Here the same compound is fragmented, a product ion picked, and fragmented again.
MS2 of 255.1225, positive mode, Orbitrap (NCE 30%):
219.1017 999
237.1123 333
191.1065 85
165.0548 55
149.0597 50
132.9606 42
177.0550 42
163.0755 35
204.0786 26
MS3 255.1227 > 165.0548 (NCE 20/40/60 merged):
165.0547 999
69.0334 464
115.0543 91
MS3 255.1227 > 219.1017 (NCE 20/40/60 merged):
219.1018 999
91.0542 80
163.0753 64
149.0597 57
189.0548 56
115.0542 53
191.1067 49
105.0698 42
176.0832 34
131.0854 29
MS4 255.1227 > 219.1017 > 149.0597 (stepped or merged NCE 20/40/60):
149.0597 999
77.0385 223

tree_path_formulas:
C13H19O5+ -(C4H10O2)-> C9H9O3+
C13H19O5+ -(H4O2)-> C13H15O3+ -(C4H6O)-> C9H9O2+
ADDUCT	[M+H]+
FORMULA	C13H18O5
CLASS	Organic oxygen compounds > Organooxygen compounds > Carbonyl compounds
SMILES	OCCc1c(O)cc(OC)c(C(=O)CCC)c1O
NAME	Phomalone
